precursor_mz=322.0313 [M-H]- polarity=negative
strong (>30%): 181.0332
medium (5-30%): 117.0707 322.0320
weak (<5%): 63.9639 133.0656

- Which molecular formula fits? C15H14ClNO3S
- Resolved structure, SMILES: O=S(=O)(Nc1c(O)cccc1Cl)c1ccc2c(c1)CCC2
- What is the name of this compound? N-(2-chloro-6-hydroxyphenyl)-2,3-dihydro-1H-indene-5-sulfonamide
- Which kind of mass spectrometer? Bruker timsTOF Pro 2
- CE: stepped 20/40/60 eV
- CCS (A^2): 168.9
